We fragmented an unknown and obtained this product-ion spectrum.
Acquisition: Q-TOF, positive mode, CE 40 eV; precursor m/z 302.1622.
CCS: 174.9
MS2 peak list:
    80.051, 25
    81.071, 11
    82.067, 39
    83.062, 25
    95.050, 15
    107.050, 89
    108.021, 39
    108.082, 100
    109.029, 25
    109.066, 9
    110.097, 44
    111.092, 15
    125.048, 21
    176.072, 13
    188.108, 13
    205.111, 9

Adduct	[M+H]+
Formula	C15H19N5O2
Smiles	O=C(NC1CCNC12CCC2)c1ccc(Cn2ccnn2)o1
